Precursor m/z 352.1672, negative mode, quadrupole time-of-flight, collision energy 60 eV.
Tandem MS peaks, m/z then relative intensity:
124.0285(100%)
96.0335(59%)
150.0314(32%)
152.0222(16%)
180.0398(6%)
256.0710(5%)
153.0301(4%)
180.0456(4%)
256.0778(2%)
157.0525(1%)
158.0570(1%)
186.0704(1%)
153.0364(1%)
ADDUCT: [M-H]-
FORMULA: C20H23N3O3
NAME: 3-methyl-5-{1-phenyl-2-azaspiro[3.5]nonane-2-carbonyl}-1,2,3,4-tetrahydropyrimidine-2,4-dione
SMILES: Cn1c(=O)[nH]cc(C(=O)N2CC3(CCCCC3)C2c2ccccc2)c1=O
